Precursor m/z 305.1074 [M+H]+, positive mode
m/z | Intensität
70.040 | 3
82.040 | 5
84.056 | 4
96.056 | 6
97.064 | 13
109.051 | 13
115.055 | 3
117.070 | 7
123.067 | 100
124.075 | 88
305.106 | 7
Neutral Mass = 304.0994
Candidate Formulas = C14H16N4O2S (+2.4 ppm), C12H18FN2O4P (+4.3 ppm), C13H20O6S (+6.8 ppm), C7H16F3N6O2P (-7.6 ppm), C9H14F2N8S (-9.5 ppm); 50 CHNOPSFCl formulas within 10 ppm
Formula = C14H16N4O2S
Fragments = 123.067 C5H7N4+, 117.070 C9H9+, 109.051 C4H5N4+
Smiles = N1(S(=O)(=O)c2ccc3c(c2)CCC3)CCCn2ncnc21
Instrument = Bruker timsTOF Pro 2
Collision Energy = 40 eV
Ccs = 167.1
